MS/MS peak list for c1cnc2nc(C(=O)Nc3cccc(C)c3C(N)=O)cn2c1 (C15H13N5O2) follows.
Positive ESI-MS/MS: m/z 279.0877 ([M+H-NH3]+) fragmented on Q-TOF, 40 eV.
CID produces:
dominant [over 30%]: 146.035
intermediate [5 to 30%]: 118.040 160.040
minor [up to 5%]: 91.030 104.050 120.056 132.045 147.031 164.046 279.088
Ion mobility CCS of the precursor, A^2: 166.2
